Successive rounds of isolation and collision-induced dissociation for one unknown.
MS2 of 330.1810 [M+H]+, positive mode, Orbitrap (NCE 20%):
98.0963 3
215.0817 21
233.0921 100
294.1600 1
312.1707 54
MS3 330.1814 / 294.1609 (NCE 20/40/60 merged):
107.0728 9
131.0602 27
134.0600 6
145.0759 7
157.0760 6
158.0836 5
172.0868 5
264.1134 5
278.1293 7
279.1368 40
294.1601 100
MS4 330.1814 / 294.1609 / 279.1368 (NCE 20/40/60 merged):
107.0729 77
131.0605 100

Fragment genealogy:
C18H24N3O3+, minus H4O2 gives C18H20N3O+, minus CH3 gives C17H17N3O+
- What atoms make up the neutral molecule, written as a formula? C18H23N3O3
- What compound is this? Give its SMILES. COc1ccc(C)cc1-n1ccc(C(=O)N(C)CC(O)C2CC2)n1
- Proper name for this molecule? N-(2-cyclopropyl-2-hydroxyethyl)-1-(2-methoxy-5-methylphenyl)-N-methyl-1H-pyrazole-3-carboxamide
